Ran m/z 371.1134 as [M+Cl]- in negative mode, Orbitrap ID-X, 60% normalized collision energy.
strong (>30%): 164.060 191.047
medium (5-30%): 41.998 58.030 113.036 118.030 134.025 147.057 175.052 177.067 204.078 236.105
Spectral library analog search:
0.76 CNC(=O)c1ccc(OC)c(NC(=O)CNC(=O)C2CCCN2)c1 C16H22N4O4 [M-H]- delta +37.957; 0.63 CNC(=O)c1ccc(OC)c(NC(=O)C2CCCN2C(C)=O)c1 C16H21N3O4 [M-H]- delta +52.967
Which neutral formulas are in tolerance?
C10H23F3N4O3S (-0.9 ppm), C11H16F4N8 (+1.8 ppm), C15H20N4O5 (+1.9 ppm), C20H23ClF2 (-4.9 ppm); 24 CHNOPSFCl formulas within 5 ppm
Which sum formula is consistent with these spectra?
C15H20N4O5
Top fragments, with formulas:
204.078 C10H10N3O2-, 191.047 C9H7N2O3-, 177.067 C9H9N2O2-, 58.030 C2H4NO-, 41.998 CNO-
Putative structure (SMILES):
CNC(=O)c1ccc(OC)c(NC(=O)CNC(=O)CNC(C)=O)c1
